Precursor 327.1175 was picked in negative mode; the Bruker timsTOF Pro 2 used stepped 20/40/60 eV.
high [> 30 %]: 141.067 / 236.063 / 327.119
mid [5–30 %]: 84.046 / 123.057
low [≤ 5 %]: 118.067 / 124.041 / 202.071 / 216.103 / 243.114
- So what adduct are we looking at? [M-H]-
- Give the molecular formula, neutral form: C18H20N2O2S
- RDBE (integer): 10
- Candidate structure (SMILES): O=C(CNC(=O)C1CC1)NC(Cc1ccccc1)c1cccs1
- Putative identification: 2-(cyclopropylformamido)-N-[2-phenyl-1-(thiophen-2-yl)ethyl]acetamide
